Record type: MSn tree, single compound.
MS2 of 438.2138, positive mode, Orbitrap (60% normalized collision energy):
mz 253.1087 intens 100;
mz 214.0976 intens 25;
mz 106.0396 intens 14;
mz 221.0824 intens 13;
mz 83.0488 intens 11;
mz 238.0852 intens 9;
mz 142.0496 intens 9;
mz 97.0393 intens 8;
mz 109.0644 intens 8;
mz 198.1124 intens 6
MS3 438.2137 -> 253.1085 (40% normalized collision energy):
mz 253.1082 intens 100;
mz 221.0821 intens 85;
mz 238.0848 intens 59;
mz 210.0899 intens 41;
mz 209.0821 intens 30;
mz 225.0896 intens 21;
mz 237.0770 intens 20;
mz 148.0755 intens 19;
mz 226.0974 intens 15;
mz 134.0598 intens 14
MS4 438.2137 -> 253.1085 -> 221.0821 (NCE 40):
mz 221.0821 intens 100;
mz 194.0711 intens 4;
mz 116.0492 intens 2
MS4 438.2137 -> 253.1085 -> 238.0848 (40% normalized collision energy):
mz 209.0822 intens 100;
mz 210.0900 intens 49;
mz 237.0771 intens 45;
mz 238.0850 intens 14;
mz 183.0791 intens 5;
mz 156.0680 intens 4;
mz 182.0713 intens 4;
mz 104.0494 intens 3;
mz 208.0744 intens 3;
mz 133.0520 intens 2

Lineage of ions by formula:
C23H28N5O4+ -(C9H15NO3)-> C14H13N4O+ -(CH4O)-> C13H9N4+
C23H28N5O4+ -(C9H15NO3)-> C14H13N4O+ -(CH3)-> C13H10N4O+
adduct	[M+H]+
formula	C23H27N5O4
name	1-{1,4-DIOXA-8-AZASPIRO[4.5]DECAN-8-YL}-3-{[2-(4-METHOXYPHENYL)IMIDAZO[1,2-A]PYRAZIN-3-YL]AMINO}PROPAN-1-ONE
smiles	COc1ccc(-c2nc3cnccn3c2NCCC(=O)N2CCC3(CC2)OCCO3)cc1
